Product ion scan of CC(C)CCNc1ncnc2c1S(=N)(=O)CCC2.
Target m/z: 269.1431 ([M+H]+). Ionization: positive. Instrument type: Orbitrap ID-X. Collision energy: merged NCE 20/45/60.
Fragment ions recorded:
strong (>30%): 236.122 269.143 [C12H21N4OS+]
medium (5-30%): 136.087 [C7H10N3+] 166.043 [C7H8N3S+] 206.165 [C12H20N3+]
weak (<5%): 106.052 [C6H6N2+] 112.021 133.063 [C7H7N3+] 139.032 165.036 [C7H7N3S+] 178.043 203.142 [C12H17N3+]
